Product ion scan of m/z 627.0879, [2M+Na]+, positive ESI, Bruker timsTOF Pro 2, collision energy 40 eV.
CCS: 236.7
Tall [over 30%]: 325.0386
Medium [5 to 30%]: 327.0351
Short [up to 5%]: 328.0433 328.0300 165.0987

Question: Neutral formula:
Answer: C12H15ClN2O3S
